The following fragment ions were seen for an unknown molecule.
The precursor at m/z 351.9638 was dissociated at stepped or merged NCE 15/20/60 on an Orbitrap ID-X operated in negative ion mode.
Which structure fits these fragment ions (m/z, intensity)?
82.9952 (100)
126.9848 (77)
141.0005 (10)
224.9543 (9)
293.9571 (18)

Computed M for [M-H]-: 351.9638 + 1.0073 = 352.9711
The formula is C14H12BrNO3S (-3.0 ppm, RDBE 9).
Reading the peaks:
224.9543 C9H6BrO2-, loss of C5H5NOS
141.0005 C6H5O2S-, loss of C8H6BrNO
126.9848 C5H3O2S-, loss of C9H8BrNO
82.9952 C4H3S-, loss of C10H8BrNO3
Likely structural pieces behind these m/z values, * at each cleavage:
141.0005 *COC(=O)c1ccsc1
126.9848 *OC(=O)c1ccsc1
82.9952 *c1ccsc1
Correct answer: O=C(COC(=O)c1ccsc1)NCc1ccc(Br)cc1 with formula C14H12BrNO3S
